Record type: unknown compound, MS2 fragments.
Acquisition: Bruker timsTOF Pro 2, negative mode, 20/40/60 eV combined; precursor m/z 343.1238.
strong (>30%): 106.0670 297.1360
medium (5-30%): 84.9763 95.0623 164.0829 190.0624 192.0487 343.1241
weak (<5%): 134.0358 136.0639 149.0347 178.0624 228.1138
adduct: [M-H]-
formula: C17H20N4O2S
groups: amide, thioether, benzene ring, pyrazole
smiles: Cc1ccc(NC(=O)C2CSCN2C(=O)c2cnn(C)c2C)cc1
